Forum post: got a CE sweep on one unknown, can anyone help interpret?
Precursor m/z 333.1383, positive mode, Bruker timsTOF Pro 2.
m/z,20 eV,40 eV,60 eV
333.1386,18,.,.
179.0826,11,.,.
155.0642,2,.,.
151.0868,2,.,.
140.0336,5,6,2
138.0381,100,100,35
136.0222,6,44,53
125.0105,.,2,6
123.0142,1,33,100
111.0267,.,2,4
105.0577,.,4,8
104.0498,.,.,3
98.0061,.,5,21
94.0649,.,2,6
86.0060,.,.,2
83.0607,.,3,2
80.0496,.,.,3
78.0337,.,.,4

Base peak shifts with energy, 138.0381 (C7H8NS+) first, then 123.0142 (C6H5NS+) at the top of the ramp.
How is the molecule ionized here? [M+H]+
Assigned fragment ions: 179.0826 C9H11N2O2+, 138.0381 C7H8NS+, 136.0222 C7H6NS+, 123.0142 C6H5NS+, 98.0061 C4H4NS+
Best-fit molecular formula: C16H20N4O2S
Structure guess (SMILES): O=C(CCCc1nc(C2CC2)no1)NC(c1nccs1)C1CC1
